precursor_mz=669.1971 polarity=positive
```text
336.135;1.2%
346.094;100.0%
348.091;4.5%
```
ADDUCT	[2M+Na]+
NEUTRAL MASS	323.1037
FORMULA	C15H18ClN3O3
INSTRUMENT	Bruker timsTOF Pro 2
COLLISION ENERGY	40 eV
CCS	242.6
